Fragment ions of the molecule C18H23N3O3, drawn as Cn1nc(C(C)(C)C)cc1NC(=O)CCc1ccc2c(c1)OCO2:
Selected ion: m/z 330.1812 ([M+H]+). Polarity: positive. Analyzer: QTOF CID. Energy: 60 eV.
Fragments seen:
(77.0387, 10) (C6H5+)
(81.0451, 9) (C4H5N2+)
(98.0716, 100) (C4H8N3+)
(124.0873, 10) (C6H10N3+)
(135.0446, 50) (C8H7O2+)
(138.1031, 16) (C7H12N3+)
(139.1105, 11)
(154.1345, 12) (C8H16N3+)
Collision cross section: 179.2
